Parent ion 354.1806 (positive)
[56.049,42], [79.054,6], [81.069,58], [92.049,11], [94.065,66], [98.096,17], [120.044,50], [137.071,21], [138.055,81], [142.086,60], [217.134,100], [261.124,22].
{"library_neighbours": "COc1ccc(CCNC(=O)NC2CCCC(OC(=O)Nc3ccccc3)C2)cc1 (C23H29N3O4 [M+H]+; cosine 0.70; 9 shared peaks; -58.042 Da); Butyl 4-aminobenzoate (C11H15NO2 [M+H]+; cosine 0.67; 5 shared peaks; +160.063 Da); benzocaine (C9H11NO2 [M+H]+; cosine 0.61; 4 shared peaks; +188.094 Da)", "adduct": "[M+H]+", "formula": "C20H23N3O3", "rdbe": "11", "smiles": "O=C(Nc1ccccc1)NC1CCCC(OC(=O)Nc2ccccc2)C1", "instrument": "Orbitrap ID-X", "collision_energy": "NCE 15/20/60 merged"}
